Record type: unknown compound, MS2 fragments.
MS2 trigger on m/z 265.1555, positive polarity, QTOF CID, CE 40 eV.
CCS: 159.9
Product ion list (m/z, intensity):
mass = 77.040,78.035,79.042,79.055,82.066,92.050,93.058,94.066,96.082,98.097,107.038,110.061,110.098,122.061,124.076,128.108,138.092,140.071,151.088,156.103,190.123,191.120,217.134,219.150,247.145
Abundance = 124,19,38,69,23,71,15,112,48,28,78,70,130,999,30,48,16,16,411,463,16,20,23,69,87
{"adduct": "[M+H]+", "formula": "C14H20N2O3", "smiles": "COc1cccc(CN2CCC(C)(C(=O)O)CC2)n1"}
